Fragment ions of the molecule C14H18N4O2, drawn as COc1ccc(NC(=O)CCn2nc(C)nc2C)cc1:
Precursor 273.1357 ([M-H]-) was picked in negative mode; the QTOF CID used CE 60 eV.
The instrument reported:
Ion at 78.035, int. 22 [C5H4N-]
Ion at 96.057, int. 100 [C4H6N3-]
Ion at 106.029, int. 16 [C6H4NO-]
Ion at 134.025, int. 11 [C7H4NO2-]
Collision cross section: 171.8
